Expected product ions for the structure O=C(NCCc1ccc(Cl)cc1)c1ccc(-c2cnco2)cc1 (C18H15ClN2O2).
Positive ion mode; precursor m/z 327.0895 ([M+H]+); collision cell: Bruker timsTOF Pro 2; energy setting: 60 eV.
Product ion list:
103.0544  1000 / 77.0388  606 / 89.0386  586 / 195.9997  362 / 116.0498  178 / 139.0321  109 / 138.0110  106
CCS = 179.0
